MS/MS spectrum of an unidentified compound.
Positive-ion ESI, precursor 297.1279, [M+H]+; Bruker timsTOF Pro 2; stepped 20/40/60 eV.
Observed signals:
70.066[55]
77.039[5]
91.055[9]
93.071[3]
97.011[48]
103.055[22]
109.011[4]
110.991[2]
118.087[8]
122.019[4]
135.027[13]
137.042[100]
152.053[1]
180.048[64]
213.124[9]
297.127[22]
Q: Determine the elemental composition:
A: C14H20N2O3S
Q: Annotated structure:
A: COC1COCC1NC(=O)N1CCCC1c1cccs1
